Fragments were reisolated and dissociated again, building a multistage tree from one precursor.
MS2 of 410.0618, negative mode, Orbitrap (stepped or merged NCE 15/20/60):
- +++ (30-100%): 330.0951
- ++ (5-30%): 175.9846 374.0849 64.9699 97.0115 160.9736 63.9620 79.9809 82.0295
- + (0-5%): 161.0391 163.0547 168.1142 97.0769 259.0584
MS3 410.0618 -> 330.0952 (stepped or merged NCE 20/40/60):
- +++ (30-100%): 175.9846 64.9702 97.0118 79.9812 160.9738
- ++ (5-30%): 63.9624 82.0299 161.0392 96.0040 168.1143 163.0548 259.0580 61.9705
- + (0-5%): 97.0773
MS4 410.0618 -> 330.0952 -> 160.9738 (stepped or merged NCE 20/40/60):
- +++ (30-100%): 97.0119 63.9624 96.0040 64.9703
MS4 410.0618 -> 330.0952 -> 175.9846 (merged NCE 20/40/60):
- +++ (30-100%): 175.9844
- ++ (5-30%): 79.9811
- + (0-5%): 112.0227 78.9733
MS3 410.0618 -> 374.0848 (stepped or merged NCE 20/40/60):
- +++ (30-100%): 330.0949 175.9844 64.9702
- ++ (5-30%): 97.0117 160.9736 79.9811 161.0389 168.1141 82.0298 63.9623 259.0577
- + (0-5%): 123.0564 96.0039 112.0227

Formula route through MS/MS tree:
C14H21ClN3O5S2- -(CHClO2)-> C13H20N3O3S2- -(C8H15N3O)-> C5H5O2S2-
C14H21ClN3O5S2- -(CHClO2)-> C13H20N3O3S2- -(C8H14N2O)-> C5H6NO2S2-
C14H21ClN3O5S2- -(ClH)-> C14H20N3O5S2-
1. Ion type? [M+Cl]-
2. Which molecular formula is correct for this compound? C14H21N3O5S2
3. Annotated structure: CCNC(=O)CN1CCN(S(=O)(=O)c2cc(C(=O)O)sc2C)CC1
